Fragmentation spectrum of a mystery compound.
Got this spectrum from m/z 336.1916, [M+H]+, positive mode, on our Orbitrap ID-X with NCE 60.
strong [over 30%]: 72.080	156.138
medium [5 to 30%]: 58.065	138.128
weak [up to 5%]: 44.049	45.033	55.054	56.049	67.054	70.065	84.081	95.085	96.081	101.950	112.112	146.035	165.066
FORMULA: C17H25N3O4
SMILES: Cc1c(NC(=O)C(C)N2CCCC(C(C)O)C2)cccc1[N+](=O)[O-]
